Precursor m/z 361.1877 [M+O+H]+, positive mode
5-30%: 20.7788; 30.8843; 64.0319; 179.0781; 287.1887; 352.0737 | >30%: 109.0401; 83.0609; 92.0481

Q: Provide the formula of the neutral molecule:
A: C18H24N4O3
Q: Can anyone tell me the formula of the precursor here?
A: C18H25N4O4+
Q: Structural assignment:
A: Cn1cc(C2OCCCC2C(=O)N(CCO)Cc2cccnc2)cn1
Q: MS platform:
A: Bruker timsTOF Pro 2
Q: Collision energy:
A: 60 eV
Q: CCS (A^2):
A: 187.9
